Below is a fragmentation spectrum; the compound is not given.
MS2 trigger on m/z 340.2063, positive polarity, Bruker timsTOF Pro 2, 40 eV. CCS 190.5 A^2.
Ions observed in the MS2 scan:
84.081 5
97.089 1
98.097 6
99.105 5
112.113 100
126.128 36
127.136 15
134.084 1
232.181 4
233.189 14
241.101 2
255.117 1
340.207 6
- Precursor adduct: [M+H]+
- Deduce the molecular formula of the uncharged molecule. C17H29N3O2S
- Structure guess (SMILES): CCCS(=O)(=O)Nc1ccc(NC2CCN(CC)CC2C)cc1
